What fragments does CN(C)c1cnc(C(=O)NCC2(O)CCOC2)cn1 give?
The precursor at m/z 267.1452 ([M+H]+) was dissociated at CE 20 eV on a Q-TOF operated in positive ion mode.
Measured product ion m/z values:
                  m/z    relative abundance                 label
             267.1459                    17           C12H19N4O3+
             249.1354                    10           C12H17N4O2+
             179.0936                     4             C8H11N4O+
             168.0775                     3            C7H10N3O2+
             150.0670                   100              C7H8N3O+
             122.0717                     5               C6H8N3+
              95.0609                     6
              83.0500                    25                C5H7O+
